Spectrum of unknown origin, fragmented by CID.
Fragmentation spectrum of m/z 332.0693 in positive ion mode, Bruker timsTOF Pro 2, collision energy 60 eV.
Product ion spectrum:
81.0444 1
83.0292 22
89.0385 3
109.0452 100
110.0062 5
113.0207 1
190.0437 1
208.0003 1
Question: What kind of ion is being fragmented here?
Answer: [M+H]+
Question: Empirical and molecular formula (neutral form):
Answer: C16H14FN3S2
Question: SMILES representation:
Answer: Fc1ccc(CSc2nnc(-c3cccs3)n2C2CC2)cc1
Question: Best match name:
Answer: 4-cyclopropyl-3-{[(4-fluorophenyl)methyl]sulfanyl}-5-(thiophen-2-yl)-4H-1,2,4-triazole
